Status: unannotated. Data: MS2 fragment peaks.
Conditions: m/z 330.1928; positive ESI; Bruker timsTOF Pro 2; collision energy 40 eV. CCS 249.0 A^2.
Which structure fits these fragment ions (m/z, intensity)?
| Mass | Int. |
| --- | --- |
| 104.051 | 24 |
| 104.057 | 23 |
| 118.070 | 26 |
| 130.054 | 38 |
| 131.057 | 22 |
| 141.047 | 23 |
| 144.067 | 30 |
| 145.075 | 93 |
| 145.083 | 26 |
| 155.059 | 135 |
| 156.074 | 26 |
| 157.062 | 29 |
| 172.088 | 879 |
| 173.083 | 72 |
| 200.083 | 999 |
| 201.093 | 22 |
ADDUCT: [M+H]+
FORMULA: C17H23N5O2
GROUPS: amide; aniline nitrogen; benzene ring; pyrazole
SMILES: O=C(NC(C)C(=O)N(C)CC)c1cccc(Nc2cnn(C)c2)c1
